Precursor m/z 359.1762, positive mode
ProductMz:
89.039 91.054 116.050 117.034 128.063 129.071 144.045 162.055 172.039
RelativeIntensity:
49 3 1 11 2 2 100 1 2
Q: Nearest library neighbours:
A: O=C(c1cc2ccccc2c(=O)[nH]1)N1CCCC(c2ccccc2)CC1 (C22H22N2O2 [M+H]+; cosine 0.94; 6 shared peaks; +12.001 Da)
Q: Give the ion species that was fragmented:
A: [M+H]+
Q: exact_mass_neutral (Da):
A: 358.1681
Q: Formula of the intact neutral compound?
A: C23H22N2O2
Q: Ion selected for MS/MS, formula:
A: C23H23N2O2+
Q: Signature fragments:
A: 91.054 = benzyl/tropylium
Q: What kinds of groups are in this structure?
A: amide; benzene ring; pyridine; pyrrolidine
Q: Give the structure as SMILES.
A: O=C(c1cc2ccccc2c(=O)[nH]1)N1CC(c2ccccc2)C2CCCC21
Q: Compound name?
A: 3-{3-phenyl-octahydrocyclopenta[b]pyrrole-1-carbonyl}-1,2-dihydroisoquinolin-1-one
Q: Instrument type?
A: Bruker timsTOF Pro 2
Q: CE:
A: 60 eV
Q: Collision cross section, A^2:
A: 187.9
